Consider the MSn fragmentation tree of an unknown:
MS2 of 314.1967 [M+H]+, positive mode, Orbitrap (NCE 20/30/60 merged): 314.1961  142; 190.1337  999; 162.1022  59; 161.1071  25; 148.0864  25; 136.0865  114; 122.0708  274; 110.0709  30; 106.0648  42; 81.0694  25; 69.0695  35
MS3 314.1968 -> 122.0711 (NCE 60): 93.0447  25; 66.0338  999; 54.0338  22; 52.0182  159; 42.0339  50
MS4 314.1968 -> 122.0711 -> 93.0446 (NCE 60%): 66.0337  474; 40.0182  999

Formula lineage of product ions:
C17H24N5O+ -(C11H16N2O)-> C6H8N3+ -(CH3N)-> C5H5N2+
Formula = C17H23N5O
Smiles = Cc1cc(N2CCC(COc3ncnc(C)c3C)CC2)ncn1
